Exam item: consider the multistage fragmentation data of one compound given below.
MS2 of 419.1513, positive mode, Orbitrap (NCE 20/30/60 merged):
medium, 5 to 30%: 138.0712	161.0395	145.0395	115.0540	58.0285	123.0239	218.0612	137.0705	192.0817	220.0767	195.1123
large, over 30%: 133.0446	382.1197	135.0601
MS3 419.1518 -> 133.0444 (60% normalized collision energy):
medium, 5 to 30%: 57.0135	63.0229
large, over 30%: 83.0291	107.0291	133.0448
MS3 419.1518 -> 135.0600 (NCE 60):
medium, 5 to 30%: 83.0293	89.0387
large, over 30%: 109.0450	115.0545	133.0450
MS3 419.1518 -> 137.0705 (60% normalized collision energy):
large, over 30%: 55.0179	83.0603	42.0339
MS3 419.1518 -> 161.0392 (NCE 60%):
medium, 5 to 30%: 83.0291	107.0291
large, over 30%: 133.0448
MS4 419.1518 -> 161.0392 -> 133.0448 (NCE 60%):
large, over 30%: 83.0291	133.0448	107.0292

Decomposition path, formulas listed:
C23H20FN4O3+ -(C14H14N4O3)-> C9H6F+
C23H20FN4O3+ -(C14H12N4O3)-> C9H8F+
C23H20FN4O3+ -(C13H14N4O2)-> C10H6FO+ -(CO)-> C9H6F+
- Precursor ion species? [M+H]+
- What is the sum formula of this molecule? C23H19FN4O3
- Predicted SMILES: C#CCNC(=O)c1cccc(-c2noc(C3CC(=O)N(C)C3c3ccc(F)cc3)n2)c1
